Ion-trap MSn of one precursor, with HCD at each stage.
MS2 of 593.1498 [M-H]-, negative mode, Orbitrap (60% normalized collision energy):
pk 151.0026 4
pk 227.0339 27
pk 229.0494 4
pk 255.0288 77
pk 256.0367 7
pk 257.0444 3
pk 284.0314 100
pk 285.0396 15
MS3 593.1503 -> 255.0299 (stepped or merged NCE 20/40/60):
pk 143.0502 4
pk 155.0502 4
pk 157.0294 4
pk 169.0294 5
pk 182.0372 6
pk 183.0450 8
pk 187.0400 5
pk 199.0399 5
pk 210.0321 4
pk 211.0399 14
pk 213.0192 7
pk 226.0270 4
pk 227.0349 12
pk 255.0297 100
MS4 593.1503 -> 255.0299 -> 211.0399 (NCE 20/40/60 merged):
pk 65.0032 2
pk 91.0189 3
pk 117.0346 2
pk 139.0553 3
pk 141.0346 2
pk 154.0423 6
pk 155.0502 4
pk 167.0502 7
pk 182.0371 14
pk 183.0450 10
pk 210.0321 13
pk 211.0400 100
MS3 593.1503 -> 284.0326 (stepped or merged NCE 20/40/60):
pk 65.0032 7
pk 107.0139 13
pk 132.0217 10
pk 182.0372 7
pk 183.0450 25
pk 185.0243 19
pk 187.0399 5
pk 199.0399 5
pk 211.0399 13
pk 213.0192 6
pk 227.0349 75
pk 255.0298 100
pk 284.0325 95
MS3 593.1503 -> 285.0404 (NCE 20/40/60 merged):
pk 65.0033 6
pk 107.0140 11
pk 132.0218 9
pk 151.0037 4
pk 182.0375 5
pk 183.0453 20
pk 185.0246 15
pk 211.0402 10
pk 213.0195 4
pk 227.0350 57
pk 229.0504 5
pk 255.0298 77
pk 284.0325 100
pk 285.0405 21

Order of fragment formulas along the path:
C27H29O15- -(C13H22O10)-> C14H7O5- -(CO2)-> C13H7O3-
C27H29O15- -(C12H21O9)-> C15H8O6-
C27H29O15- -(C12H20O9)-> C15H9O6-
1. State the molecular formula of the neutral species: C27H30O15
2. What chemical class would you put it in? Phenylpropanoids and polyketides / Flavonoids
3. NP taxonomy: Shikimates and Phenylpropanoids; Flavonoids; Flavonols
4. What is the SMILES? CC1OC(Oc2c(-c3ccc(O)cc3)oc3cc(O)cc(O)c3c2=O)C(OC2OC(CO)C(O)C(O)C2O)C(O)C1O
5. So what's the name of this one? Kaempferol-3-O-glucosyl(1-2)rhamnoside
6. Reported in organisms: Ginkgo biloba
